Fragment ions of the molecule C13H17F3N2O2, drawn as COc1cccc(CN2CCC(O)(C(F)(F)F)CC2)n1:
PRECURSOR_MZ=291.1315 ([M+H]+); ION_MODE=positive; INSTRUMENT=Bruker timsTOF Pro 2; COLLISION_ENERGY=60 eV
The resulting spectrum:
|MZ|Relative intensity|ion|
|-----|-----|-----|
|79.0416|100|C5H5N+|
|77.0387|73|C6H5+|
|107.0367|59|C6H5NO+|
|94.0655|41|C6H8N+|
|182.0798|40|C7H11F3NO+|
|122.0605|39|C7H8NO+|
|92.0498|39|C6H6N+|
|132.0622|26|C6H8F2N+|
